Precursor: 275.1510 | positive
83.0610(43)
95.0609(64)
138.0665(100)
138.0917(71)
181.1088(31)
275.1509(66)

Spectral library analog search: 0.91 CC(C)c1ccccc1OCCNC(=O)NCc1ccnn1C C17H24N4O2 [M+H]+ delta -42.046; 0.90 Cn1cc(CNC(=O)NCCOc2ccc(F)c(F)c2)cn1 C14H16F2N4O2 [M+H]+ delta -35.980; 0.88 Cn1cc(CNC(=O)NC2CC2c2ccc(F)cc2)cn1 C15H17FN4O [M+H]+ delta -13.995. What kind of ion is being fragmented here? [M+H]+. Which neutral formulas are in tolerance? C9H21F3N4S (-0.7 ppm), C11H19FN4O3 (-1.4 ppm), C14H18N4O2 (+2.7 ppm), C9H19ClN8 (+5.8 ppm), C11H22N4O2S (-9.6 ppm); 13 CHNOPSFCl formulas within 10 ppm. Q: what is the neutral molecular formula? C14H18N4O2. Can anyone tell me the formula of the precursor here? C14H19N4O2+. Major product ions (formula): 138.0917 C8H12NO+; 138.0665 C6H8N3O+; 95.0609 C5H7N2+. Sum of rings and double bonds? 8. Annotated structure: c1cnn(C)c1CNC(=O)NCCOc1ccccc1. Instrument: Bruker timsTOF Pro 2. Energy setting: 20 eV. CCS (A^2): 163.9.
